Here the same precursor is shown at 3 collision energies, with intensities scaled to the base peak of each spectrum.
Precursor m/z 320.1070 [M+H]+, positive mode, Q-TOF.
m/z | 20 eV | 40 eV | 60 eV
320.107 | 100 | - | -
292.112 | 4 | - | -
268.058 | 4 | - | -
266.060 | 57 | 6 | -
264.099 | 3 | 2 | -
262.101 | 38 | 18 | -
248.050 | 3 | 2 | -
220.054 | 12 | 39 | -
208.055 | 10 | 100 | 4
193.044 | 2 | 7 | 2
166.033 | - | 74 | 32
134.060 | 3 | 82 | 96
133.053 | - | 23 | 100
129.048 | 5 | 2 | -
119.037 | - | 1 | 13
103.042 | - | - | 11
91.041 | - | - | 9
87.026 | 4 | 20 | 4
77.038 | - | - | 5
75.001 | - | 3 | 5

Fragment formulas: 266.060 C11H12N3O3S+; 262.101 C13H16N3OS+; 220.054 C10H10N3OS+; 208.055 C9H10N3OS+. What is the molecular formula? C15H17N3O3S. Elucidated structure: COc1ccc(-c2nsc(NC(=O)COCC3CC3)n2)cc1.
